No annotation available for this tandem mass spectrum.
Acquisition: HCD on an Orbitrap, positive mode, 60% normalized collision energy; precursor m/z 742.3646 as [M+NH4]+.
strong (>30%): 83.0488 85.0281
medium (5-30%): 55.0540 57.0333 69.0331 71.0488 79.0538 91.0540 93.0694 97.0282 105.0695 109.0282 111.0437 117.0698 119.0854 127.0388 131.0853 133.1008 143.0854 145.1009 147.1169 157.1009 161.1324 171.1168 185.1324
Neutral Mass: 724.3306
Fragments: 97.0282 C5H5O2+, 85.0281 C4H5O2+, 83.0488 C5H7O+
Formula: C36H52O15
Class: Steroids and steroid derivatives / Steroid lactones
Np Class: Terpenoids / Steroids
Groups: aldehyde; alcohol; glycoside; steroid-type tetracycle
Name: Hellebrin
Smiles: C12(C=O)CCC(OC3OC(C)C(OC4OC(CO)C(O)C(O)C4O)C(O)C3O)CC1(O)CCC1C2CCC2(C)C(c3ccc(=O)oc3)CCC12O
